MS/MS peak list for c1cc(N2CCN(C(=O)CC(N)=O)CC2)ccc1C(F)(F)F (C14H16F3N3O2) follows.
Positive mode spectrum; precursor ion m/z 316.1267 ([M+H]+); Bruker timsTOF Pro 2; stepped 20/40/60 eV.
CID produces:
m/z (Th)	abundance [%]	ion
257.0901	100	C12H12F3N2O+
296.1207	63	C14H16F2N3O2+
231.1110	31	C11H14F3N2+
316.1268	21	C14H17F3N3O2+
188.0685	20	C9H9F3N+
299.1006	15	C14H14F3N2O2+
215.0803	14	C12H11N2O2+
214.0841	10	C11H11F3N+
229.0952	7	C11H12F3N2+
228.0875	7	C11H11F3N2+
172.0373	7	C8H5F3N+
145.0266	6	C7H4F3+
